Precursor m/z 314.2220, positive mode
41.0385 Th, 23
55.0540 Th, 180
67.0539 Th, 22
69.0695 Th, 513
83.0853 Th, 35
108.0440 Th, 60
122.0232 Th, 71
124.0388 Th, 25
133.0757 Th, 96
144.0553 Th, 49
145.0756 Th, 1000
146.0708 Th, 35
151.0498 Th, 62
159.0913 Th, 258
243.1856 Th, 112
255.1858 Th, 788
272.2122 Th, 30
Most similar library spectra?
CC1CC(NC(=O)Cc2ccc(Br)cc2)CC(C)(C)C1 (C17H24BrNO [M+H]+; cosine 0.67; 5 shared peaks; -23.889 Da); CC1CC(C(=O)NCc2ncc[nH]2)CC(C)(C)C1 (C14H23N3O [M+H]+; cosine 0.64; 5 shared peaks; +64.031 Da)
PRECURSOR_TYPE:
[M+H]+
Determine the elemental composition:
C19H27N3O
Molecular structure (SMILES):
CC(=O)NCCc1nc2ccccc2n1CCC1CCCCC1
Instrument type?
Orbitrap ID-X
Which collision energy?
NCE 60%
